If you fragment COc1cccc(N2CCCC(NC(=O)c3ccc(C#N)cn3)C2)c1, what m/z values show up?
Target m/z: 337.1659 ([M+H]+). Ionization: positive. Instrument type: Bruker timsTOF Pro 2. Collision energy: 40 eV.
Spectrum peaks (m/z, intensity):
103.0297 59 (C6H3N2+)
134.0608 118 (C8H8NO+)
136.0765 70 (C8H10NO+)
147.1051 54 (C10H13N+)
148.0766 41 (C9H10NO+)
159.1034 41 (C11H13N+)
160.0765 63 (C10H10NO+)
162.0920 291 (C10H12NO+)
175.0997 193 (C9H11N4+)
188.1076 191 (C12H14NO+)
190.1233 1000 (C12H16NO+)
214.0978 45 (C12H12N3O+)
